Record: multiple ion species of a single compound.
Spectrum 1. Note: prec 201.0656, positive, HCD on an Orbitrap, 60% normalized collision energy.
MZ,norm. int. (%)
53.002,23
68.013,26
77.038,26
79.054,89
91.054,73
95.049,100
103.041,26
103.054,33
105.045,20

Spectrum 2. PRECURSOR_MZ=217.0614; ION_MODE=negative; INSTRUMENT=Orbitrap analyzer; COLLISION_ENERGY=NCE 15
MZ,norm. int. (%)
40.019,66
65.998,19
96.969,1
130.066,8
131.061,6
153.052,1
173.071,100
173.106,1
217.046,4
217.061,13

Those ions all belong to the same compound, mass 218.0689 from 201.0656 as [M+H-H2O]+; 218.0687 from 217.0614 as [M-H]-.
Elemental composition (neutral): C11H10N2O3
Identify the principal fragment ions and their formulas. from the [M-H]- precursor, 173.071 C10H9N2O-; 131.061 C8H7N2-; 65.998 C3NO-
What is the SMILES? Cc1ccc(-n2[nH]c(C(=O)O)cc2=O)cc1
Substance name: 1-(4-methylphenyl)-5-oxo-2,5-dihydro-1H-pyrazole-3-carboxylic acid
